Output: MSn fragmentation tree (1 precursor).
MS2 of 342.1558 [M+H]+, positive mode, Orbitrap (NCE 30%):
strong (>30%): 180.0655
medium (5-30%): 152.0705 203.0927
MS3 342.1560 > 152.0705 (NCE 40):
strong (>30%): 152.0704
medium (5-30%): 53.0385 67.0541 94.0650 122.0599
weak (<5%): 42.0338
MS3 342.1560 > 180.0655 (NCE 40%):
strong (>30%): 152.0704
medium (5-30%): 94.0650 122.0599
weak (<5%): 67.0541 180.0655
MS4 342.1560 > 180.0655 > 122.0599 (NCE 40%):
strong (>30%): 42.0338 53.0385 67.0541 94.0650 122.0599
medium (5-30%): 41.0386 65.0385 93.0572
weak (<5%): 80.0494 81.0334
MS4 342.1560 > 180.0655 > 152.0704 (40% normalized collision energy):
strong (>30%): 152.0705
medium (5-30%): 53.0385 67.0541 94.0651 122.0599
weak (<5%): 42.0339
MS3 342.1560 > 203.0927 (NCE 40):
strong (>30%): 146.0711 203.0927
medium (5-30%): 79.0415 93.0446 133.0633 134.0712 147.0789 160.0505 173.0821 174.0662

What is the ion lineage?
C17H20N5O3+ -(C9H10N4O)-> C8H10NO2+
C17H20N5O3+ -(C8H10N4)-> C9H10NO3+ -(C2H2O2)-> C7H8NO+
C17H20N5O3+ -(C8H10N4)-> C9H10NO3+ -(CO)-> C8H10NO2+
C17H20N5O3+ -(C7H9NO2)-> C10H11N4O+
formula: C17H19N5O3
smiles: COc1cn(CC(=O)NCCc2nnc3ccccn23)c(C)cc1=O
